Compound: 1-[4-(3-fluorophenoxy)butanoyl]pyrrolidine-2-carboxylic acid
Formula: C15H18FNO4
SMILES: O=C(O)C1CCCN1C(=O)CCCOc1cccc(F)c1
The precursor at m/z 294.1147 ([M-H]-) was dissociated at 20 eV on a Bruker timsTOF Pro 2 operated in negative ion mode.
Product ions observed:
tall (30-100%):
114.0554 [C5H8NO2-],111.0247 [C6H4FO-],294.1144 [C15H17FNO4-]
medium (5-30%):
182.0826 [C9H12NO3-]
